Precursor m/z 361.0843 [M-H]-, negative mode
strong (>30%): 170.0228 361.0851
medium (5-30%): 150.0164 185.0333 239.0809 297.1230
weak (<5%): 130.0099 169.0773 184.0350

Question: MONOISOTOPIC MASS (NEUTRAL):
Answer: 362.0912
Question: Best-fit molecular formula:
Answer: C15H17F3N2O3S
Question: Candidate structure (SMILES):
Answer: CCC1(NS(=O)(=O)c2ccc(C(F)(F)F)c(C#N)c2)CCOCC1
Question: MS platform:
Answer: Bruker timsTOF Pro 2
Question: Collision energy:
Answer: 20/40/60 eV combined
Question: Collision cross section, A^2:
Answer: 170.0
